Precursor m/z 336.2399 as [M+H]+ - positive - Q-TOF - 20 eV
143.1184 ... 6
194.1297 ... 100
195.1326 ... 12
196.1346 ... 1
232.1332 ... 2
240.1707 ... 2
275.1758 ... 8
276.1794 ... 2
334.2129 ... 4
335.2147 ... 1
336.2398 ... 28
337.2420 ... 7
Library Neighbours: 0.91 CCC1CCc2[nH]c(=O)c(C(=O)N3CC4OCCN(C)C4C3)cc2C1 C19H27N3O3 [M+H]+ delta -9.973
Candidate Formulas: C17H29N5O2 (+1.5 ppm), C15H34N3O3P (-3.4 ppm), C16H33NO6 (+5.5 ppm), C14H33N5O2S (-8.6 ppm), C17H34FNO2S (+9.5 ppm); 11 CHNOPSFCl formulas within 10 ppm
Formula: C17H29N5O2
Name: 4-acetyl-N-[3-(3,5-dimethyl-1H-pyrazol-1-yl)-2-methylpropyl]-1,4-diazepane-1-carboxamide
Smiles: Cc1cc(C)nn1CC(C)CNC(=O)N1CCCN(C(C)=O)CC1
